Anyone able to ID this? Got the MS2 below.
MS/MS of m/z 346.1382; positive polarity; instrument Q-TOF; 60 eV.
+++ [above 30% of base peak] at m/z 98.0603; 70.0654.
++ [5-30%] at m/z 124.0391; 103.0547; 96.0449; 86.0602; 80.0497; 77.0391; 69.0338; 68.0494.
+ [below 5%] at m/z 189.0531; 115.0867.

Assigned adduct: [M+H]+. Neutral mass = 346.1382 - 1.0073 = 345.1309 Da.
Taking C15H18F3N3O3 from the 67 candidates at 10 ppm (+2.6 ppm error, RDBE 7).
Assigned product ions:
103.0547 C8H7+, loss of C7H12F3N3O3
98.0603 C5H8NO+, loss of C10H11F3N2O2
96.0449 C5H6NO+, loss of C10H13F3N2O2
86.0602 C4H8NO+, loss of C11H11F3N2O2
70.0654 C4H8N+, loss of C11H11F3N2O3; pyrrolinium (proline/pyrrolidine immonium)
Substructures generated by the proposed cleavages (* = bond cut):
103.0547 *CCc1ccc(*)cc1
70.0654 *C1CCN(*)C1
Hit: N1-{2-[4-(trifluoromethoxy)phenyl]ethyl}pyrrolidine-1,3-dicarboxamide, C15H18F3N3O3, c1cc(OC(F)(F)F)ccc1CCNC(=O)N1CCC(C(N)=O)C1
